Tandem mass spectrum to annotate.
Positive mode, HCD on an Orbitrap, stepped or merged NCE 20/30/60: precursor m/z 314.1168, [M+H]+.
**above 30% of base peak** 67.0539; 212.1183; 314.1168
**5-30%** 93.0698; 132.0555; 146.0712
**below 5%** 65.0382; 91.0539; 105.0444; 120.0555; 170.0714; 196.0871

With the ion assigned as [M+H]+, the free molecule has mass 314.1168 - 1.0073 = 313.1095.
Candidates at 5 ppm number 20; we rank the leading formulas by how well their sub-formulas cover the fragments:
C16H16ClN5 +0.3 ppm, 100%
C11H13F2N7O2 -1.1 ppm, 100%
C14H12FN7O +2.5 ppm, 100%
C14H15N7S -4.6 ppm, 100%
C12H17FN5O2P -2.8 ppm, 98%
Equal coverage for C16H16ClN5 and C14H15N7S in the MS/MS; the formula we report is C16H16ClN5 (+0.3 ppm, RDBE 11).
Peak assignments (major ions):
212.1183 C13H14N3+, loss of C3H3ClN2
146.0712 C8H8N3+, loss of C8H9ClN2
132.0555 C7H6N3+, loss of C9H11ClN2
93.0698 C7H9+, loss of C9H8ClN5
67.0539 C5H7+, loss of C11H10ClN5
Proposed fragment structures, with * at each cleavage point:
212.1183 *C1CC2CCC(C1)N2c1cccnc1C#N
So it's N#Cc1ncccc1N1C2CCC1CC(n1cc(Cl)cn1)C2, which fits C16H16ClN5.
